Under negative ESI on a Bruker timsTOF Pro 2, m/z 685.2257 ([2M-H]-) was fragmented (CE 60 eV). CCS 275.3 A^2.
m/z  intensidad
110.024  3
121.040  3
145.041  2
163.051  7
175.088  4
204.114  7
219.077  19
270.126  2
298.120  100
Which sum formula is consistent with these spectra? C17H17N3O5. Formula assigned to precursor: C34H33N6O10-. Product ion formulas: 298.120 C16H16N3O3-; 219.077 C11H11N2O3-; 163.051 C8H7N2O2-. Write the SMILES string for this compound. O=C(O)c1cccc(C(=O)NC2CCN(C(=O)c3ccoc3)CC2)n1. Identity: 6-{[1-(furan-3-carbonyl)piperidin-4-yl]carbamoyl}pyridine-2-carboxylic acid.
